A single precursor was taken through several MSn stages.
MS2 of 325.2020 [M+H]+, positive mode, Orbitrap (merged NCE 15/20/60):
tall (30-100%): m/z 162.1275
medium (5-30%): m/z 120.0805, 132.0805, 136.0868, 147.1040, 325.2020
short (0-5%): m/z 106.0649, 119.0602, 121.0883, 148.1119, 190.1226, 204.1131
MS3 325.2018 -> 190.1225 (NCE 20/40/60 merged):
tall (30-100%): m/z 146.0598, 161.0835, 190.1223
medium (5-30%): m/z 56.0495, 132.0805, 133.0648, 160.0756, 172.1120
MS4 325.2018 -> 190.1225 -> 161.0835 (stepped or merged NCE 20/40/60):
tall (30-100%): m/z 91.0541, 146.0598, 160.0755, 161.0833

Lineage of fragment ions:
C19H25N4O+ -(C7H9N3)-> C12H16NO+ -(C2H5)-> C10H11NO+
- Best-fit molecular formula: C19H24N4O
- Structural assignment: CCC(Nc1ccc(C)cc1C)C(=O)NN=Cc1cccc(C)n1
